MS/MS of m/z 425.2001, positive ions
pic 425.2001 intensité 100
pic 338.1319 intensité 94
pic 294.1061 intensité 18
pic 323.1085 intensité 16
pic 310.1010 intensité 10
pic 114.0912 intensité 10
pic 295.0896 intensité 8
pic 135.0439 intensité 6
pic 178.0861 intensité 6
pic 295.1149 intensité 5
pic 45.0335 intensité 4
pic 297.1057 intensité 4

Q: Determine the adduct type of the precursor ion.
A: [M+H]+
Q: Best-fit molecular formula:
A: C23H28N4O2S
Q: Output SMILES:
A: COc1ccc(-c2nc(N3CCN(CCO)CC3)c3c4c(sc3n2)CCCC4)cc1
Q: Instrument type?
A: Orbitrap ID-X, MSn scans merged into one pseudo-MS2
Q: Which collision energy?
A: stepped or merged NCE 20/40/45/60
